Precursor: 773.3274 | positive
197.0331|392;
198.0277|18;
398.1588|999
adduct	[2M+Na]+
neutral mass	375.1695
formula	C21H21N5O2
fragments	398.1588 C21H21N5NaO2+; 197.0331 C9H6N2NaO2+
groups	amide; lactam; benzene ring
smiles	Cc1nc(C(=O)Nc2cccc3c2C(=O)NC3)nn1-c1ccccc1C(C)C
instrument	Bruker timsTOF Pro 2
collision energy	60 eV
ccs	280.2
